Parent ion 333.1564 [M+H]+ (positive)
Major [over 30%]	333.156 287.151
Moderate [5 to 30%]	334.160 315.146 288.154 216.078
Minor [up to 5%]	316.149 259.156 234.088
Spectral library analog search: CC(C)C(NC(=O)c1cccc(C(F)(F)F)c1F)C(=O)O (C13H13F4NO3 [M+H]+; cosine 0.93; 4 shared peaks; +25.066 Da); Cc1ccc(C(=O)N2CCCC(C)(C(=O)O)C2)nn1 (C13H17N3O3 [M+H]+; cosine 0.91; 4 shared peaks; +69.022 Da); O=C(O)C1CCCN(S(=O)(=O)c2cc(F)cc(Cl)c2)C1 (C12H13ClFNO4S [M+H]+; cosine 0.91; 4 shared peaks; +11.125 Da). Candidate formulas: C16H20N4O4 (+2.0 ppm), C17H16N8 (-2.0 ppm), C11H20F4N4O3 (+5.9 ppm), C18H24ClF3 (-8.2 ppm), C9H25N4O7P (+9.1 ppm); 47 CHNOPSFCl formulas within 10 ppm. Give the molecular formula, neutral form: C16H20N4O4. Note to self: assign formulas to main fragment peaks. 315.146 C16H19N4O3+; 287.151 C15H19N4O2+; 216.078 C11H10N3O2+. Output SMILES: CCC(C(=O)O)N(C)C(=O)c1cc(C2CC2)nc2c1c(=O)[nH]n2C. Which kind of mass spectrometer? Bruker timsTOF Pro 2. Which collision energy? 20 eV. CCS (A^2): 179.5.
